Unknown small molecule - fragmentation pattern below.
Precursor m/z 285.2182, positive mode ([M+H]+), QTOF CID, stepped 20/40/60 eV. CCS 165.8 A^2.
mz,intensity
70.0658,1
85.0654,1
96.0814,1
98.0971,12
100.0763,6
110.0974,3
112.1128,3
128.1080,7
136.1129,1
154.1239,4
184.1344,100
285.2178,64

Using [M+H]+, the arithmetic 285.2182 - 1.0073 gives 284.2109 Da for M.
Candidates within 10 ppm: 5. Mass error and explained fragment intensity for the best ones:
C15H28N2O3 +3.3 ppm, 100%
C13H25FN6 -5.5 ppm, 16%
C8H25FN8O2 +8.7 ppm, 1%
C15H28N2O3 explains m/z 184.1344 as C10H18NO2+, a fragment for which C13H25FN6 has no subformula.
In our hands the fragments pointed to C15H28N2O3: +3.3 ppm, RDBE 3.
Key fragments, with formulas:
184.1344 C10H18NO2+, loss of C5H11NO
154.1239 C9H16NO+, loss of C6H13NO2
128.1080 C7H14NO+, loss of C8H15NO2
100.0763 C5H10NO+, loss of C10H19NO2; methylene-morpholinium
98.0971 C6H12N+, loss of C9H17NO3
Fragment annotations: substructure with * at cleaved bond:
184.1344 *CC1(CO)COCC2(CCC2)N1C
128.1080 *COCC1(N(*)C)CCC1
100.0763 *NCC1(O)CCC1
Answer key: 1-[({[6-(hydroxymethyl)-5-methyl-8-oxa-5-azaspiro[3.5]nonan-6-yl]methyl}amino)methyl]cyclobutan-1-ol (C15H28N2O3); SMILES CN1C2(CCC2)COCC1(CO)CNCC1(O)CCC1
Stereochemistry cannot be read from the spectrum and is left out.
